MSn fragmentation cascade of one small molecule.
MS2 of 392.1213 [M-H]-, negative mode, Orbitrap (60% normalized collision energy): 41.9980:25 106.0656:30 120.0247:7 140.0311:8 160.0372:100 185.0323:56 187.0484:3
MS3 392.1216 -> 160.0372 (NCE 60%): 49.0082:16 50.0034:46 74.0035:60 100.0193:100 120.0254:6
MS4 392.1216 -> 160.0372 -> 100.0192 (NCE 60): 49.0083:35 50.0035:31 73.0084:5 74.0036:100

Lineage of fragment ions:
C19H17F3N3O3- -(C12H12N2O3)-> C7H5F3N- -(F3H3)-> C7H2N-
{"formula": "C19H18F3N3O3", "smiles": "Cc1ccc(N2CC(CNC(=O)Nc3ccccc3C(F)(F)F)OC2=O)cc1"}
